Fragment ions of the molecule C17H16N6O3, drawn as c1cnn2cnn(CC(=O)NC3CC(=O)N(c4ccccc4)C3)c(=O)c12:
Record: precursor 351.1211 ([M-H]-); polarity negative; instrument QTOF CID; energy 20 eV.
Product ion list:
**> 30 %** 122.0357	192.0528	351.1212
**5–30 %** 110.0360	149.0470	165.0421	202.0987	324.1106
**≤ 5 %** 135.0312	149.0228	158.0612	281.1044
Collision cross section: 185.1
